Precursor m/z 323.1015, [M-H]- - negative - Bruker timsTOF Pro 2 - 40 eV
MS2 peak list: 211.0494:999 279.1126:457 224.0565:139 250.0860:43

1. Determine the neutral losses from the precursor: CO2 (carbon dioxide) to 279.1126
2. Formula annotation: C16H15F3N2O2
3. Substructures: carboxylic acid, benzene ring, pyridine, pyrrolidine, trifluoromethyl
4. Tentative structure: CC1(C(=O)O)CCN(c2ccnc3cc(C(F)(F)F)ccc23)C1
